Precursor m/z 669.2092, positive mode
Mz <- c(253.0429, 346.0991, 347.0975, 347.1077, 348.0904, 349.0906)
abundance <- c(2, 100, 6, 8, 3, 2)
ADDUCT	[2M+Na]+
FORMULA	C18H17N3OS
FRAGMENTS	346.0991 C18H17N3NaOS+
GROUPS	amide, benzene ring, pyridine, thiazole
SMILES	Cc1ccc(-c2nc(C(=O)NCCc3ccccn3)cs2)cc1
INSTRUMENT	Bruker timsTOF Pro 2
COLLISION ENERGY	60 eV
CCS	265.8
